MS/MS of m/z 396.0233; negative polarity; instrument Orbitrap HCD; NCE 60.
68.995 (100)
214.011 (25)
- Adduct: [M-H]-
- Formulas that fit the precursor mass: C16H10ClF6NO2 (+0.4 ppm), C18H12N3O4PS (+4.9 ppm), C17H5F6N3O2 (+5.0 ppm); 105 CHNOPSFCl formulas within 5 ppm
- Provide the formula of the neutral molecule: C16H10ClF6NO2
- Structure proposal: O=C(Nc1ccc(C(O)(C(F)(F)F)C(F)(F)F)cc1)c1ccccc1Cl
